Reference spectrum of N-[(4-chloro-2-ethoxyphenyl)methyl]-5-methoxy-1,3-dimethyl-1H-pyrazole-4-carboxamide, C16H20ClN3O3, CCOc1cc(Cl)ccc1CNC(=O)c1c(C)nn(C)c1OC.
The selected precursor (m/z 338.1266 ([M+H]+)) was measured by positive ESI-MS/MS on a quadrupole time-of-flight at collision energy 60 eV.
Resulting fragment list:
156.0212   33 [C7H7ClNO+], 153.0659   25 [C7H9N2O2+], 141.0104   68 [C7H6ClO+], 138.0425   85, 137.0346   21 [C6H5N2O2+], 127.0868   18 [C6H11N2O+], 125.0711   34 [C6H9N2O+], 125.0153   86 [C7H6Cl+], 113.0154   26 [C6H6Cl+], 112.0633   32 [C5H8N2O+], 111.0552   30 [C5H7N2O+], 105.0699   37 [C8H9+], 91.0543   19 [C7H7+], 89.0386   32 [C7H5+], 84.0444   20, 82.0289   17, 79.0545   16, 77.0387   100 [C6H5+]
Ion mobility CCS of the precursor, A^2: 182.8
